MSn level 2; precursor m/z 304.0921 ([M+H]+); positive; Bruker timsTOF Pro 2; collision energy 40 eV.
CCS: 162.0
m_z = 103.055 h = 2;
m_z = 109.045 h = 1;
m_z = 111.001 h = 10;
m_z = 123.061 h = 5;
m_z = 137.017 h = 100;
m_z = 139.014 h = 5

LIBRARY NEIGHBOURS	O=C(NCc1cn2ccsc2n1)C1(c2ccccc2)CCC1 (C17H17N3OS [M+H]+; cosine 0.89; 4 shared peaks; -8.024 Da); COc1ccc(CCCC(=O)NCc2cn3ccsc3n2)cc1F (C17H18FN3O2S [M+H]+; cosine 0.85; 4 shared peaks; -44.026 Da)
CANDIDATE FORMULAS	C9H14ClN7O3 (+0.5 ppm), C12H15F2N3O2S (-1.6 ppm), C15H14FN3OS (+2.2 ppm), C7H10F5N7O (-6.2 ppm); 48 CHNOPSFCl formulas within 10 ppm
FORMULA	C15H14FN3OS
FRAGMENTS	137.017 C6H5N2S+, 123.061 C8H8F+
RDBE	10
SMILES	c1c(CNC(=O)CCc2ccccc2F)nc2sccn12
